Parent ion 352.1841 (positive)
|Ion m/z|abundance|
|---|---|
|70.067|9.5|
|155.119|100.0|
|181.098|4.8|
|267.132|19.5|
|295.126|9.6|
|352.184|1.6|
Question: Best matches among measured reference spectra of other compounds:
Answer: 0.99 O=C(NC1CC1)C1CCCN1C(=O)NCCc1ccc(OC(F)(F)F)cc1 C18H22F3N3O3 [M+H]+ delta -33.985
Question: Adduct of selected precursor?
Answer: [M+H]+
Question: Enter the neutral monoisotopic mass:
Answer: 351.1758
Question: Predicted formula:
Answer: C18H23F2N3O2
Question: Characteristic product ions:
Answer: 70.067 = pyrrolinium (proline/pyrrolidine immonium)
Question: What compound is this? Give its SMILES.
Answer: CCC(NC(=O)N1CCCC1C(=O)NC1CC1)c1cc(F)ccc1F
Question: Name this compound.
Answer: N2-cyclopropyl-N1-[1-(2,5-difluorophenyl)propyl]pyrrolidine-1,2-dicarboxamide
Question: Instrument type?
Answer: Bruker timsTOF Pro 2
Question: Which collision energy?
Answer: 20 eV
Question: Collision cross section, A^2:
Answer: 187.1
